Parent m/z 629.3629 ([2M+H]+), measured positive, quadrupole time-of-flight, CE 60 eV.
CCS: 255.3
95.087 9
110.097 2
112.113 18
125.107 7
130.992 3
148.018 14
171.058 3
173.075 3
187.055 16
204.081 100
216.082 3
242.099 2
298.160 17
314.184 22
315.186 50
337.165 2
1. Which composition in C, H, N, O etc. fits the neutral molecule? C14H26N4O2S
2. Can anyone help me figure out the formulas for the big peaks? 130.992 C3H3N2O2S+; 125.107 C7H13N2+; 112.113 C7H14N+; 95.087 C7H11+
3. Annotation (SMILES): CCC(C)n1cnc(S(=O)(=O)NC2CCCCC2CN)c1
